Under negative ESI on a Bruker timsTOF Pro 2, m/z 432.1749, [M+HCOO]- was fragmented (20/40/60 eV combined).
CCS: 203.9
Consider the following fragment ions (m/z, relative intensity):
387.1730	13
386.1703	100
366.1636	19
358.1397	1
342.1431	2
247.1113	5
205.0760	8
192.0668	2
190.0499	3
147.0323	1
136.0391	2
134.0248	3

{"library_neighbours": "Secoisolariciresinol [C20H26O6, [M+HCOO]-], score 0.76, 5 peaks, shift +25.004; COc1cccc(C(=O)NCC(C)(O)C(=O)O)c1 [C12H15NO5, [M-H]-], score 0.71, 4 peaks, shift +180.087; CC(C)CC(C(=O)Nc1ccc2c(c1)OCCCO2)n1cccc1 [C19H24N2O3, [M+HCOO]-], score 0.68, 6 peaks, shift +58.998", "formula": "C18H24F3N3O3", "smiles": "O=C(CN1CCCN(CC(F)(F)F)CC1)Nc1ccc2c(c1)OCCCO2"}
